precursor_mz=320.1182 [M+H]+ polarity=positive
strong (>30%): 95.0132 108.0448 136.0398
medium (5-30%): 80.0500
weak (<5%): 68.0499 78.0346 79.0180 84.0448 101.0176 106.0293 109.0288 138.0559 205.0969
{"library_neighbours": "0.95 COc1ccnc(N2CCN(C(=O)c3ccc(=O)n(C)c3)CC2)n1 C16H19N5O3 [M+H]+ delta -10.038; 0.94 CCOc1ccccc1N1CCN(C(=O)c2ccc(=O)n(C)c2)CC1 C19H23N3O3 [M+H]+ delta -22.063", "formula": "C14H17N5O2S", "precursor_ion": "C14H18N5O2S+", "name": "1-methyl-5-[4-(3-methyl-1,2,4-thiadiazol-5-yl)piperazine-1-carbonyl]-1,2-dihydropyridin-2-one", "smiles": "Cc1nsc(N2CCN(C(=O)c3ccc(=O)n(C)c3)CC2)n1", "instrument": "Bruker timsTOF Pro 2", "collision_energy": "60 eV", "ccs": "182.0"}
